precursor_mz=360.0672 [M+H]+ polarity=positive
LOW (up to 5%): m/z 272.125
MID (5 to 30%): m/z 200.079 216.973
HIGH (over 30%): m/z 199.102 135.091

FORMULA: C15H18ClNO5S
FRAGMENTS: 216.973 C8H6ClO3S+
RDBE: 7
SMILES: CS(=O)(=O)c1ccc(Cl)c(C(=O)NC2CCC(C(=O)O)CC2)c1
INSTRUMENT: Bruker timsTOF Pro 2
COLLISION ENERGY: 40 eV
CCS: 204.5
